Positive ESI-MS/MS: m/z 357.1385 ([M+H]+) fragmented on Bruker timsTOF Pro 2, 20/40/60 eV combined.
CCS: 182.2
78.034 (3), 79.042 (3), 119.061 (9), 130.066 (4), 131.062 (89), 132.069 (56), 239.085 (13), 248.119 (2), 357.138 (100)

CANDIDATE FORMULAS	C10H22ClFN8OS (+0.7 ppm), C18H20N4O2S (+1.5 ppm), C12H25ClN4O4S (+7.6 ppm), C17H19F3N2O3 (-10.0 ppm); 84 CHNOPSFCl formulas within 10 ppm
FORMULA	C18H20N4O2S
FRAGMENTS	239.085 C11H15N2O2S+, 132.069 C8H8N2+, 131.062 C8H7N2+, 130.066 C9H8N+, 119.061 C7H7N2+
GROUPS	aniline nitrogen, sulfonamide, benzene ring, pyridine, imidazole
SMILES	c1c(S(=O)(=O)NCC)ccc2c1N(Cc1cnc3ccccn13)CC2
